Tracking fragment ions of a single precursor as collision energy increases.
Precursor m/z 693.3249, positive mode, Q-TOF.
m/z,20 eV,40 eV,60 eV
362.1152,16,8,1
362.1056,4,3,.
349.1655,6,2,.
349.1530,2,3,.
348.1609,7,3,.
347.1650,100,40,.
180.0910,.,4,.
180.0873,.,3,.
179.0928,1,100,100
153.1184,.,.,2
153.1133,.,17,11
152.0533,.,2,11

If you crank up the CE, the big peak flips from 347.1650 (C16H23N6OS+) to 179.0928 (C8H11N4O+).
State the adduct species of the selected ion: [2M+H]+. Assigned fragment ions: 347.1650 C16H23N6OS+; 179.0928 C8H11N4O+; 153.1133 C7H13N4+; 152.0533 C8H10NS+. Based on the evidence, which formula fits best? C16H22N6OS. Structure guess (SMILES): CC(NC(=O)NCCc1nnc2n1CCC2)c1csc(C2CC2)n1. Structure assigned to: 1-[1-(2-cyclopropyl-1,3-thiazol-4-yl)ethyl]-3-(2-{5H,6H,7H-pyrrolo[2,1-c][1,2,4]triazol-3-yl}ethyl)urea.
